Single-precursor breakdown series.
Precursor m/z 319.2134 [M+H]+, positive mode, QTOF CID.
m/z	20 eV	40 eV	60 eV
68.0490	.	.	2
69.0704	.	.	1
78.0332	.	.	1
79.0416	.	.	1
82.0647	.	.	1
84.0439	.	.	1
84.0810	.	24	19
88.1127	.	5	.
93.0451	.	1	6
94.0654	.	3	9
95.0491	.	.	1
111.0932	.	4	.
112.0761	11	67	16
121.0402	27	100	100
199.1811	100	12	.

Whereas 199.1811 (C11H23N2O+) is the most intense fragment under gentle conditions, 121.0402 (C6H5N2O+) prevails under harsh ones.
1. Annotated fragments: 199.1811 C11H23N2O+, 121.0402 C6H5N2O+, 112.0761 C6H10NO+, 84.0810 C5H10N+
2. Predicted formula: C17H26N4O2
3. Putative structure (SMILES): CC(C)C(C)NC(=O)C1CCN(C(=O)Nc2ccncc2)CC1
4. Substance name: N4-(3-methylbutan-2-yl)-N1-(pyridin-4-yl)piperidine-1,4-dicarboxamide
